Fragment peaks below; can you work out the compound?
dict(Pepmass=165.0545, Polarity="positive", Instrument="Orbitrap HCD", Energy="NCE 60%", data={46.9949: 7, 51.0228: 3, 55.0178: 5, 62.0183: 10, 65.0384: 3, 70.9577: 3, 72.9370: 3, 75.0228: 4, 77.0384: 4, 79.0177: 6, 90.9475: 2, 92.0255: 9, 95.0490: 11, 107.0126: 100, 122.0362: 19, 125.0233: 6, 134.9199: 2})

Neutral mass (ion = [M+H-H2O]+): 165.0545 + 17.0033 = 182.0578 Da.
Candidates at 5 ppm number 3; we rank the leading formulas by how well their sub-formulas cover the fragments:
C9H10O4 -0.7 ppm, 86%
C4H11ClN4O2 +4.0 ppm, 70%
C7H12F2OS +0.5 ppm, 15%
The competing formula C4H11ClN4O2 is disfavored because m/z 95.0490, explained by C9H10O4 as C6H7O+, is not a subformula ion of it.
Note: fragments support C9H10O4 best. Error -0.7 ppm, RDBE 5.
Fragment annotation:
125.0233 C6H5O3+, loss of C3H4
122.0362 C7H6O2+, loss of C2H3O
107.0126 C6H3O2+, loss of C3H6O
95.0490 C6H7O+, loss of C3H2O2
92.0255 C6H4O+, loss of C3H5O2
77.0384 C6H5+, loss of C3H4O3; phenyl
75.0228 C6H3+, loss of C3H6O3
What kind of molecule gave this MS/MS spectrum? Benzoic acids and derivatives
It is 2,6-DIMETHOXYBENZOIC ACID, C9H10O4; SMILES string COc1cccc(OC)c1C(=O)O.
